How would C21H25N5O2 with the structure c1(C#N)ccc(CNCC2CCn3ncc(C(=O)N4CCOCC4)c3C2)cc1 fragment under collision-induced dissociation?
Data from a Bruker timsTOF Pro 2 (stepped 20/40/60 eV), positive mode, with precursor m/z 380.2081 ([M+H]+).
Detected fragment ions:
81.0461 21 C4H5N2+
106.0663 21 C7H8N+
116.0505 182 C8H6N+
121.0771 86 C7H9N2+
133.0773 40 C8H9N2+
135.0930 71 C8H11N2+
145.0772 79 C9H9N2+
149.0723 53 C8H9N2O+
161.0721 216 C9H9N2O+
163.0879 55 C9H11N2O+
236.1191 21 C15H14N3+
264.1142 33 C16H14N3O+
265.1459 161 C16H17N4+
293.1408 999 C17H17N4O+
380.2087 415 C21H26N5O2+
